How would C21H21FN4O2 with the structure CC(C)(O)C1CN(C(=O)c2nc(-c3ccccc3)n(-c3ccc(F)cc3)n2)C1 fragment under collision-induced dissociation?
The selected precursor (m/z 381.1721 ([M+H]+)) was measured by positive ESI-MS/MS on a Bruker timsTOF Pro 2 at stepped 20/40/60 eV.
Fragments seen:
- Large, above 30% of base peak: 266.0735 [C15H9FN3O+] 381.1728 [C21H22FN4O2+]
- Medium, 5-30%: 83.0298 95.0298 [C6H4F+] 135.0362 284.0844 [C15H11FN3O2+] 295.0992 [C16H12FN4O+]
- Small, below 5%: 123.0360 129.0454 283.0995 [C15H12FN4O+] 363.1627 [C21H20FN4O+]
CCS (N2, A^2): 195.7
